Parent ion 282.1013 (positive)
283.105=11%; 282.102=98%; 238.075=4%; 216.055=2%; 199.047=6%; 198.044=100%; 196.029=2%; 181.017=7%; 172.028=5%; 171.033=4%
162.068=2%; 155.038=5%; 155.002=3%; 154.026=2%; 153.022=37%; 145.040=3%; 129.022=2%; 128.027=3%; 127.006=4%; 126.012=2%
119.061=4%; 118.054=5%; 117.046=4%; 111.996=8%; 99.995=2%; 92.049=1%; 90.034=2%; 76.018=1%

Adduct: [M+H]+
Formula: C13H16ClN3O2
Rdbe: 7
Smiles: NC(=O)c1cnc(N2CCOC3CCCC32)c(Cl)c1
Instrument: Bruker timsTOF Pro 2
Collision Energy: stepped 20/40/60 eV
Ccs: 162.3
